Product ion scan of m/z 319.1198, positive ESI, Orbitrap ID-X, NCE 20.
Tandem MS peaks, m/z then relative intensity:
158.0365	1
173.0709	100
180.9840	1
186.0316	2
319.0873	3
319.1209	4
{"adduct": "[M+H]+", "neutral_mass": "318.1117", "formula": "C18H14N4O2", "rdbe": "14", "smiles": "O=c1c2ccccc2ncn1CCn1cnc2ccccc2c1=O"}
